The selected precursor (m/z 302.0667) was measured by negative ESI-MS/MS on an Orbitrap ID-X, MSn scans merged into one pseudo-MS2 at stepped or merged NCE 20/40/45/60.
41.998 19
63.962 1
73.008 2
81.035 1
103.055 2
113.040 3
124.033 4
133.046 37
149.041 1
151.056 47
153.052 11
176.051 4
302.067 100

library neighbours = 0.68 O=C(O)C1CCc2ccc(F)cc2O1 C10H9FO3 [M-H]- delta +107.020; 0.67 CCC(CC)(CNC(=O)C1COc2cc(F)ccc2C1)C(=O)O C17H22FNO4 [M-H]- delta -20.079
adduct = [M-H]-
formula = C13H15F2NO3S
fragments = 176.051 C10H7FNO-, 153.052 C9H7F2-, 133.046 C9H6F-, 41.998 CNO-
diagnostic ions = 41.998 = cyanate
groups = amide, sulfonamide, benzene ring, aryl fluoride
smiles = CCCS(=O)(=O)NC(=O)c1cc(C2CC2)c(F)cc1F
